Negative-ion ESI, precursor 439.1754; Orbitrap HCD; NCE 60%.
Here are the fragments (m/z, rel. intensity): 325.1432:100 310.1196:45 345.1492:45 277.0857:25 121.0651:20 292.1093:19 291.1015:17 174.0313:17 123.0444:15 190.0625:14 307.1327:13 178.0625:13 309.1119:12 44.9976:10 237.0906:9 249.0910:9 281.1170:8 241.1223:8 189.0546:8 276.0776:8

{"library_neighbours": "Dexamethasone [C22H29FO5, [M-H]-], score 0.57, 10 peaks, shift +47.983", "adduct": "[M+HCOO]-", "candidate_formulas": "C25H30S2 (-4.3 ppm), C19H29F3O3S (-4.4 ppm), C21H27FO6 (-5.0 ppm); 54 CHNOPSFCl formulas within 5 ppm", "formula": "C21H27FO6", "fragments": "345.1492 C20H22FO4-, 325.1432 C20H21O4-, 310.1196 C19H18O4-, 307.1327 C20H19O3-, 292.1093 C19H16O3-, 190.0625 C11H10O3-, 123.0444 C7H7O2-, 121.0651 C8H9O-", "name": "triamcinolone", "smiles": "CC12C=CC(=O)C=C1CCC1C3CC(O)C(O)(C(=O)CO)C3(C)CC(O)C12F"}
